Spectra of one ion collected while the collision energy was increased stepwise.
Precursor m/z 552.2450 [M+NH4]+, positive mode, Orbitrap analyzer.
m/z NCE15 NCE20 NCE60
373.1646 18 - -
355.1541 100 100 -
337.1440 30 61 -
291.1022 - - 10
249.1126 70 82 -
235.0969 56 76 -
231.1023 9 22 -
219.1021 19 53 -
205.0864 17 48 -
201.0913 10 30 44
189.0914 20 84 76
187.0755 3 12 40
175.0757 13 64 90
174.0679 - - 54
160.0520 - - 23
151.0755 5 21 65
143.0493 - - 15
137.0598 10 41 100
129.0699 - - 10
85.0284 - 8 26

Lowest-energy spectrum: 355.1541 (C21H23O5+) on top. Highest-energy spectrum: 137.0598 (C8H9O2+) on top.
Q: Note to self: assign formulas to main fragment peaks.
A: 373.1646 C21H25O6+, 355.1541 C21H23O5+, 337.1440 C21H21O4+, 249.1126 C14H17O4+, 235.0969 C13H15O4+, 231.1023 C14H15O3+, 219.1021 C13H15O3+, 205.0864 C12H13O3+
Q: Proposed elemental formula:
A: C27H34O11
Q: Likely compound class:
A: Lignans, neolignans and related compounds > Lignan glycosides
Q: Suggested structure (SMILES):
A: COc1ccc(C2OCC3C(c4ccc(OC5OC(CO)C(O)C(O)C5O)c(OC)c4)OCC23)cc1OC
Q: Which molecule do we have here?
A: Phillyrin
Q: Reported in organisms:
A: Forsythia suspensa, Phillyrea latifolia, Forsythia koreana and 8 more
